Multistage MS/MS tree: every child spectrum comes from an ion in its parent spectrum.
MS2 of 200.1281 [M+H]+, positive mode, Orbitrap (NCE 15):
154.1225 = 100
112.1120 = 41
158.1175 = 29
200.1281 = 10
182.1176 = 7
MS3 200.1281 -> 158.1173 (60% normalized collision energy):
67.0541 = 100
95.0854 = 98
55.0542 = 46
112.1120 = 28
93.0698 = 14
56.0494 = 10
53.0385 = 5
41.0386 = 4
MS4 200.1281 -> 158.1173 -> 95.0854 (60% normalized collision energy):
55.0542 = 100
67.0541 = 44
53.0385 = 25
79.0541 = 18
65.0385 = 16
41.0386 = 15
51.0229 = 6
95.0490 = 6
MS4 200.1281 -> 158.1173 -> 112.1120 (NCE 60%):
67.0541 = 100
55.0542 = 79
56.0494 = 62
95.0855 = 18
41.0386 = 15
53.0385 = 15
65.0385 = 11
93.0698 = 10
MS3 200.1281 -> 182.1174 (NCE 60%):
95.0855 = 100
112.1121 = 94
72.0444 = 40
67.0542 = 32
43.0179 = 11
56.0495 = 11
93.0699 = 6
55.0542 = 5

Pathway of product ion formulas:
C10H18NO3+ -(C2H2O)-> C8H16NO2+ -(CH5NO2)-> C7H11+
C10H18NO3+ -(C2H2O)-> C8H16NO2+ -(CH2O2)-> C7H14N+
C10H18NO3+ -(H2O)-> C10H16NO2+
Formula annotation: C10H17NO3
Compound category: Organic acids and derivatives / Carboxylic acids and derivatives
Resolved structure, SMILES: CC(=O)NC1(C(=O)O)CCC(C)CC1
